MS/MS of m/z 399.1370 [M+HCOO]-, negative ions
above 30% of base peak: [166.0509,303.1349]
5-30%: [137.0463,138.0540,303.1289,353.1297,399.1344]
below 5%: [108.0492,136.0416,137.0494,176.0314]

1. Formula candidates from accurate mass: C13H19FN8OS (+0.4 ppm), C17H20F2N2O4 (-0.9 ppm), C13H22N8S2 (-5.9 ppm), C17H23FN2O3S (-7.2 ppm); 78 CHNOPSFCl formulas within 10 ppm
2. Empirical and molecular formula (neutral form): C17H20F2N2O4
3. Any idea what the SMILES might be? O=C(NCc1cc2c(cc1OC(F)F)OCO2)NCC1(C2CC2)CC1
4. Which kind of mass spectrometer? Bruker timsTOF Pro 2
5. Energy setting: stepped 20/40/60 eV
6. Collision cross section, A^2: 188.3
